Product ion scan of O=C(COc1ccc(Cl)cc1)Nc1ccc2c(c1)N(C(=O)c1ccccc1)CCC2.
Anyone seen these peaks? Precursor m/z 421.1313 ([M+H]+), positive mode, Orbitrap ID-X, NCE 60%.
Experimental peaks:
Intense (> 30 %): 105.033
Moderate (5–30 %): 95.049 / 134.060 / 77.038 / 237.102
Faint (≤ 5 %): 159.055 / 141.010 / 172.076 / 173.083 / 188.094 / 187.086 / 113.015
